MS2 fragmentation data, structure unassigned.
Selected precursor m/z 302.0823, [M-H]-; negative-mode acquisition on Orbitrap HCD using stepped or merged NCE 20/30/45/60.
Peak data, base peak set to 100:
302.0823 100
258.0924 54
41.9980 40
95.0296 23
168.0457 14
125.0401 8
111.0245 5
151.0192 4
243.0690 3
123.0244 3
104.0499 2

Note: [M-H]- assumed; M = 302.0823 + 1.0073 = 303.0896 Da.
Candidates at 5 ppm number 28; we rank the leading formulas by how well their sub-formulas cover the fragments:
C11H15ClFN5O2 -0.8 ppm, 100%
C16H14FNO4 -3.7 ppm, 100%
C7H16F2N5O4P -4.0 ppm, 97%
Rather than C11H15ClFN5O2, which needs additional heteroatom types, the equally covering C16H14FNO4 is selected (-3.7 ppm, RDBE 10).
Top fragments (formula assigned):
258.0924 C15H13FNO2-, loss of carbon dioxide (CO2)
243.0690 C14H10FNO2-, loss of C2H3O2
95.0296 C6H4F-, loss of C10H9NO4
41.9980 CNO-, loss of C15H13FO3; cyanate
Solution: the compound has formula C16H14FNO4 and SMILES O=C(NCc1ccc(C(=O)O)cc1)c1cc(F)ccc1OC.
